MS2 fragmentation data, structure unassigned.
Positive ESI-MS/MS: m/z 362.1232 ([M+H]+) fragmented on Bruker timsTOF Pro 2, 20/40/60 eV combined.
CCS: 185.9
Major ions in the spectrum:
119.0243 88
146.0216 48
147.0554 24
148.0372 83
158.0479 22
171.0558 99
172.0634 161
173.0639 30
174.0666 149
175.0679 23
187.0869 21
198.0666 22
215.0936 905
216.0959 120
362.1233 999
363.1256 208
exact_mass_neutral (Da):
361.1150
Precursor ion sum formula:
C17H15F3N5O+
Major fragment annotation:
215.0936 C11H11N4O+, 148.0372 C6H5F3N+, 146.0216 C6H3F3N+, 119.0243 C6H3N2O+
Give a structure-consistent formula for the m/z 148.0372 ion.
C6H5F3N+
If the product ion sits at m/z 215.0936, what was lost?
C6H4F3N
Chemical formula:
C17H14F3N5O
Note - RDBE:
12
Which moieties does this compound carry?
amide; pyridine; pyrazole; trifluoromethyl
Tentative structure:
Cc1cc(C)n(-c2ccc(NC(=O)c3ccc(C(F)(F)F)cn3)cn2)n1
